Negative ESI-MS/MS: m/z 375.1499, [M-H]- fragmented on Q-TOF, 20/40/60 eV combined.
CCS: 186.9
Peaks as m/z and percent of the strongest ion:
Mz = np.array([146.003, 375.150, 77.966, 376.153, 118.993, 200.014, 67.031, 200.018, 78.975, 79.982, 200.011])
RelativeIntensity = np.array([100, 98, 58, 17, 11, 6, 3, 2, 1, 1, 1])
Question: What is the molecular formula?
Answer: C18H24N4O3S
Question: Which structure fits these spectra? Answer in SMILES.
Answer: c1(S(N)(=O)=O)cnn(CCC(=O)N2CCCC2CCc2ccccc2)c1
